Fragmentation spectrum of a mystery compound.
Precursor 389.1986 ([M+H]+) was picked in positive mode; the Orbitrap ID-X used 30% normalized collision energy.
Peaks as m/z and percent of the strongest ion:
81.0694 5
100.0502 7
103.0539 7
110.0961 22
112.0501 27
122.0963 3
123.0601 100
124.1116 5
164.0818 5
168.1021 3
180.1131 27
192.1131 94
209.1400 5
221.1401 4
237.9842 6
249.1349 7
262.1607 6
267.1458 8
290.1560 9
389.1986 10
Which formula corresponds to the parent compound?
C20H25FN4O3
Groups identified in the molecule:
amide, benzene ring, pyrrolidine, aryl fluoride
Which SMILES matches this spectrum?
Cn1c(C2C(C3CC3)CCN2C(=O)COCCc2cccc(F)c2)n[nH]c1=O
